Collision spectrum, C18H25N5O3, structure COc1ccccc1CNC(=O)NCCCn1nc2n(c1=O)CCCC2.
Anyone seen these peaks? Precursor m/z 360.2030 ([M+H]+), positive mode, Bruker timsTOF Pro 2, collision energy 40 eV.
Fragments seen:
small (0-5%)	93.070 [C7H9+], 178.098 [C9H12N3O+], 197.141 [C9H17N4O+]
medium (5-30%)	91.055 [C7H7+]
large (30-100%)	121.065 [C8H9O+], 152.082 [C7H10N3O+], 180.114 [C9H14N3O+], 223.120 [C10H15N4O2+]
CCS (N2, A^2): 186.5
